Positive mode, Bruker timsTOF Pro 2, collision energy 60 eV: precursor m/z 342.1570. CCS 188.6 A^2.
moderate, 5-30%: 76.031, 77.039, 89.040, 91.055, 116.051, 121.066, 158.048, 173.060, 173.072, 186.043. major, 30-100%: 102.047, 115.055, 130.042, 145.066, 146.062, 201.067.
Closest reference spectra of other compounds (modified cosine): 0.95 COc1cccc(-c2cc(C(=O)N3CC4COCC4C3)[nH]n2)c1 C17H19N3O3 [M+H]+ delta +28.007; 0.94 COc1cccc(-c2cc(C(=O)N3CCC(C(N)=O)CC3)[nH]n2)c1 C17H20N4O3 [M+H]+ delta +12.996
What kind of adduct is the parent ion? [M+H]+
Which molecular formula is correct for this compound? C17H19N5O3
For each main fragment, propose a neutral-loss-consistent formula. 173.072 C10H9N2O+; 91.055 C7H7+; 89.040 C7H5+; 77.039 C6H5+; 76.031 C6H4+
Annotated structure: COc1cccc(-c2cc(-c3nc(C(C)(C)NC(C)=O)no3)[nH]n2)c1
Name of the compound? N-(2-{5-[3-(3-methoxyphenyl)-1H-pyrazol-5-yl]-1,2,4-oxadiazol-3-yl}propan-2-yl)acetamide
